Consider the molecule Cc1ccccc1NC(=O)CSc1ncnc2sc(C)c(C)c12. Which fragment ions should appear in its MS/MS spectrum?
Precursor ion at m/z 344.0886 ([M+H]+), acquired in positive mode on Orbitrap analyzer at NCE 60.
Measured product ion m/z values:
120.0805 8
136.0213 2
163.0323 75
168.9887 9
178.0558 15
181.0430 5
197.0200 12
209.0202 100
237.0153 10
